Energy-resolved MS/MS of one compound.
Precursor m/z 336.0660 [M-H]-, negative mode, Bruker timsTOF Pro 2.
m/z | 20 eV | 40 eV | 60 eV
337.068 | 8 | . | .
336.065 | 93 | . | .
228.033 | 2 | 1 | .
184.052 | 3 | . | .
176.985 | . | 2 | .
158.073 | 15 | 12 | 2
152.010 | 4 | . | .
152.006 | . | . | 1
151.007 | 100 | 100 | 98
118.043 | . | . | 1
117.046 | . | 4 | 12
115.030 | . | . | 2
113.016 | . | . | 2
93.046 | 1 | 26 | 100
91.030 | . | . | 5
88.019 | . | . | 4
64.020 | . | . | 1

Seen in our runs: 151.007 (C7H4ClN2-) tops the low-energy scan, 93.046 (C5H5N2-) tops the high-energy scan.
Fragments: 158.073 C9H8N3-, 151.007 C7H4ClN2-, 117.046 C7H5N2-, 93.046 C5H5N2-
Formula: C17H12ClN5O
Smiles: Cc1c(C(=O)Nc2ccc(Cl)c(C#N)c2)cnn1-c1ccccn1
Name: N-(4-chloro-3-cyanophenyl)-5-methyl-1-(pyridin-2-yl)-1H-pyrazole-4-carboxamide
